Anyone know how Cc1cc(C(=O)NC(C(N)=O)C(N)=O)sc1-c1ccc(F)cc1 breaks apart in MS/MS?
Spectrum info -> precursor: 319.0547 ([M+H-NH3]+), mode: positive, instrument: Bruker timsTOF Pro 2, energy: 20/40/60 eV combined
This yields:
68.9797 | 2; 127.0552 | 6; 146.0533 | 9; 147.0612 | 47; 165.0176 | 5; 191.0330 | 3; 198.0717 | 5; 199.0800 | 8; 217.0362 | 7; 219.0280 | 100; 221.0248 | 6; 230.0441 | 6; 231.0499 | 3; 232.0592 | 22; 275.0653 | 13; 302.0285 | 3
